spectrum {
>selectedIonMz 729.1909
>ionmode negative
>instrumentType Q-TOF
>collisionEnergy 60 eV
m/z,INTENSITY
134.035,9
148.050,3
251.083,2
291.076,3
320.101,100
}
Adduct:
[2M-H]-
Deduce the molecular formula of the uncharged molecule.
C17H14F3N3O3
Write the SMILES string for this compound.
O=C(O)c1cnc(C(=O)N2CCC(c3cccc(C(F)(F)F)c3)C2)cn1
